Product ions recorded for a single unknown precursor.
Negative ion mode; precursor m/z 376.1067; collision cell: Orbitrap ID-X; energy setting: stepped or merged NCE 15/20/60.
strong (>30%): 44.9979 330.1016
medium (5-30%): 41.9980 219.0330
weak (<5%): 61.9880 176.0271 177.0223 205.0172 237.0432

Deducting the [M+HCOO]- adduct from the precursor gives 376.1067 - 44.9982 = 331.1085 Da.
Taking C17H18ClN3O2 from the 25 candidates at 5 ppm (-0.8 ppm error, RDBE 10).
Breaking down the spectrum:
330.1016 C17H17ClN3O2-, loss of formic acid from the adduct (CH2O2)
219.0330 C11H8ClN2O-, loss of C7H11NO3
205.0172 C10H6ClN2O-, loss of C8H13NO3
177.0223 C9H6ClN2-, loss of C9H13NO4
41.9980 CNO-, loss of C17H19ClN2O3; cyanate
Annotated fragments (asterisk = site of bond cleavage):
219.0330 *Cn1cnc(-c2ccc(Cl)cc2)cc1=O
205.0172 *n1cnc(-c2ccc(Cl)cc2)cc1=O
The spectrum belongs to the C17H18ClN3O2 compound O=C(Cn1cnc(-c2ccc(Cl)cc2)cc1=O)NC1CCCC1.
